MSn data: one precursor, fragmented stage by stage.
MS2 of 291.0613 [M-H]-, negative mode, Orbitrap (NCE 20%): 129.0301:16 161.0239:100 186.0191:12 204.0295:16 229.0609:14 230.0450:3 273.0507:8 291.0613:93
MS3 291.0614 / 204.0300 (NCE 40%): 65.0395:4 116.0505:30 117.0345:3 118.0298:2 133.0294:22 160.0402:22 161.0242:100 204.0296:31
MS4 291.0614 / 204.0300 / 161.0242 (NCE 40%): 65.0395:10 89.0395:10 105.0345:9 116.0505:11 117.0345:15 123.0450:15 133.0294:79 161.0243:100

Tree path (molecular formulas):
C13H11N2O6-, minus C3H5NO2 gives C10H6NO4-, minus CHNO gives C9H5O3-
{"formula": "C13H12N2O6", "name": "HADA", "smiles": "NC(CNC(=O)c1cc2ccc(O)cc2oc1=O)C(=O)O"}
